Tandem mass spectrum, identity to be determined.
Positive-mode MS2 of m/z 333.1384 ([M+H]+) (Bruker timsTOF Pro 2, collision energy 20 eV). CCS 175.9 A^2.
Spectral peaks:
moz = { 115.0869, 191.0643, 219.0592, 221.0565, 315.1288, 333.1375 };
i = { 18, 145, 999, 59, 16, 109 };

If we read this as [M+H]+, the neutral should be 333.1384 - 1.0073 = 332.1311 Da.
formula_candidates=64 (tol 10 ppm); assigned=C16H20N4O2S; error=+1.3 ppm; rdbe=9
Peak-by-peak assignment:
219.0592 C11H11N2OS+, loss of C5H10N2O
191.0643 C10H11N2S+, loss of C6H10N2O2
We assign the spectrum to 2-[(3-cyano-4,5,6-trimethylpyridin-2-yl)sulfanyl]-N-(1-methyl-2-oxopyrrolidin-3-yl)acetamide, formula C16H20N4O2S, SMILES Cc1nc(SCC(=O)NC2CCN(C)C2=O)c(C#N)c(C)c1C.
